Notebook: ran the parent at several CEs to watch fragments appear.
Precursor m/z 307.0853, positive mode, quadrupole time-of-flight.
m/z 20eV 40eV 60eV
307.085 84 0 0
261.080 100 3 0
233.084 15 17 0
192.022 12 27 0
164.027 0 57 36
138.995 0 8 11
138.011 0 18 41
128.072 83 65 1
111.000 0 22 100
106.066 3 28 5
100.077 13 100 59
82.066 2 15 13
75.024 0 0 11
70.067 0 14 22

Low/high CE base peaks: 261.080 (C14H14ClN2O+) / 111.000 (C6H4Cl+).
{"adduct": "[M+H]+", "formula": "C15H15ClN2O3", "smiles": "O=C(O)C1CCCN1Cc1cc(-c2ccc(Cl)cc2)no1"}
